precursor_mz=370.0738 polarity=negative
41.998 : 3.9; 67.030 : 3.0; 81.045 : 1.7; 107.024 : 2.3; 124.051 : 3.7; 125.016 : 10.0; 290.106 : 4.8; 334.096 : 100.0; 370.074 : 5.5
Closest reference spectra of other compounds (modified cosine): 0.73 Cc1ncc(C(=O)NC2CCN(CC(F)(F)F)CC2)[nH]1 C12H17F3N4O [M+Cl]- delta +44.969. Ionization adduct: [M+Cl]-. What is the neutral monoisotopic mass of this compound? 335.1037. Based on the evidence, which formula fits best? C16H18ClN3O3. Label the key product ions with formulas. 334.096 C16H17ClN3O3-; 290.106 C15H17ClN3O-; 125.016 C7H6Cl-; 124.051 C5H6N3O-; 41.998 CNO-. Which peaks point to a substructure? 41.998 = cyanate. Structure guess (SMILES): c1cccc(CC(C)(C)NC(=O)Cn2ccc(C(=O)O)n2)c1Cl. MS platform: Orbitrap ID-X. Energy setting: merged NCE 15/20/60.
